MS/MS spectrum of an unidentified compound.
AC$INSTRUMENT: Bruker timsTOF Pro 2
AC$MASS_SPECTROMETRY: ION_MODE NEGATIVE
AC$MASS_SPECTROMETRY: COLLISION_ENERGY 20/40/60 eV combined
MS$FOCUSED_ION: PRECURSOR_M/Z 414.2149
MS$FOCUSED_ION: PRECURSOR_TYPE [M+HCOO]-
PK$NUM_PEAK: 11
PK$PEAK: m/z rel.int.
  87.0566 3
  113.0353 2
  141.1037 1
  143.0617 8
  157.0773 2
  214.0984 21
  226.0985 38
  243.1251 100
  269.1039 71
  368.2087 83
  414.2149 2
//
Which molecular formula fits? C20H27N5O2. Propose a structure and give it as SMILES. O=C(CCNC(=O)NC1CCCCC1)NCc1ccc(-c2ccn[nH]2)cc1.
